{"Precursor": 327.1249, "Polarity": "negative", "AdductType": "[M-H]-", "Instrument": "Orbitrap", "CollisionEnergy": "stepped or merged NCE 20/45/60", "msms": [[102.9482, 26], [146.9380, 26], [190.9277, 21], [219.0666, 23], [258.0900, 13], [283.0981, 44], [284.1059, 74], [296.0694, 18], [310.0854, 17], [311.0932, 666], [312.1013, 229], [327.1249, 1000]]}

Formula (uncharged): C20H16N4O
Structure, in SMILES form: COc1cccc(Nc2cc(C)c(C#N)c3nc4ccccc4n23)c1
